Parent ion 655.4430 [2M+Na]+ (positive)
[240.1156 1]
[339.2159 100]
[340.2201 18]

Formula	C18H28N4O
Fragments	339.2159 C18H28N4NaO+
Rdbe	7
Instrument	Bruker timsTOF Pro 2
Collision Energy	40 eV
Ccs	251.5
